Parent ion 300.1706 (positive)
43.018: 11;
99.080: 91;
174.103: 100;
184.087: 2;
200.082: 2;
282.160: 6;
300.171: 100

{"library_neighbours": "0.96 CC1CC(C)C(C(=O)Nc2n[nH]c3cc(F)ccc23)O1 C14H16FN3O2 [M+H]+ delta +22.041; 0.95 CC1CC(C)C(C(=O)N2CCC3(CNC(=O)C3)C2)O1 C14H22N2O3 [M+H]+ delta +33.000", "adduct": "[M+H]+", "formula": "C17H21N3O2", "fragments": "282.160 C17H20N3O+; 174.103 C10H12N3+; 99.080 C6H11O+; 43.018 C2H3O+", "rdbe": "9", "smiles": "Cc1cn(-c2ccccc2)nc1NC(=O)C1OC(C)CC1C", "instrument": "Orbitrap ID-X", "collision_energy": "NCE 20"}
